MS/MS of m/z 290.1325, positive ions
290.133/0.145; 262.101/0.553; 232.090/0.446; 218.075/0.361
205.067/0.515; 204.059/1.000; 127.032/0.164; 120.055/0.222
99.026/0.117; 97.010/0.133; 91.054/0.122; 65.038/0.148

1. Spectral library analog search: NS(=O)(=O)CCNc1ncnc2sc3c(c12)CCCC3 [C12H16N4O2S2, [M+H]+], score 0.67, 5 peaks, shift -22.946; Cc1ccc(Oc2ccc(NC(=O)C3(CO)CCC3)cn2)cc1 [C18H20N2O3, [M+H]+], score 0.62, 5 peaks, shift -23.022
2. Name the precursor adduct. [M+H]+
3. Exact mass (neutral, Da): 289.1249
4. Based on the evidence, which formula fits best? C15H19N3OS
5. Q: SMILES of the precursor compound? CCNc1cc(-c2nc(C3CCOCC3)cs2)ccn1
6. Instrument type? Orbitrap ID-X
7. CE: NCE 60
